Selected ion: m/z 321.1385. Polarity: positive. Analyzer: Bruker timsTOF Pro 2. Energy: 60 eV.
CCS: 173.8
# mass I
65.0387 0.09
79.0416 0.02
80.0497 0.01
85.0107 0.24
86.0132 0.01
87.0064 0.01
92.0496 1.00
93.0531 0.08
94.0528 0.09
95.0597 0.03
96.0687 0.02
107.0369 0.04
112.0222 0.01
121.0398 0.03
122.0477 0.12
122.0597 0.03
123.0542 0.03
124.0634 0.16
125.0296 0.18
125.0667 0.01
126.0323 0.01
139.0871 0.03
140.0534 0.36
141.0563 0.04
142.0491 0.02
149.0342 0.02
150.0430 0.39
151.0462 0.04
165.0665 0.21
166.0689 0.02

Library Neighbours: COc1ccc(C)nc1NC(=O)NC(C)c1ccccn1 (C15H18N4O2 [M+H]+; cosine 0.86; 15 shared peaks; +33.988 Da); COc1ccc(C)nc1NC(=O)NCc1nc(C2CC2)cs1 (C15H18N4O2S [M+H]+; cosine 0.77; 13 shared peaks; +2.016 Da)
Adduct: [M+H]+
Formula: C15H20N4O2S
Fragments: 165.0665 C8H9N2O2+; 150.0430 C7H6N2O2+; 140.0534 C7H10NS+; 125.0296 C6H7NS+; 92.0496 C6H6N+
Rdbe: 8
Smiles: CCc1nc(C(C)NC(=O)Nc2nc(C)ccc2OC)cs1
